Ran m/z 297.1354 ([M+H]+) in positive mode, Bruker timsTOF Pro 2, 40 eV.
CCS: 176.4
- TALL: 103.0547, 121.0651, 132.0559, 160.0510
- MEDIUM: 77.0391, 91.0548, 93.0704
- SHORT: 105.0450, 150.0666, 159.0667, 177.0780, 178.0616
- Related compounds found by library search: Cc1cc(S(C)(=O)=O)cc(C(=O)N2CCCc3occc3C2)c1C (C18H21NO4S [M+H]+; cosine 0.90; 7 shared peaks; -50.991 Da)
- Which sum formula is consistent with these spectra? C16H16N4O2
- Which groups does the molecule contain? amide, phenol, benzene ring, pyridine, imidazole
- Which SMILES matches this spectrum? n1ccc(C(=O)NC(C)c2cccc(O)c2)c2ncn(C)c12
- Compound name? N-[(1R)-1-(3-hydroxyphenyl)ethyl]-3-methyl-3H-imidazo[4,5-b]pyridine-7-carboxamide
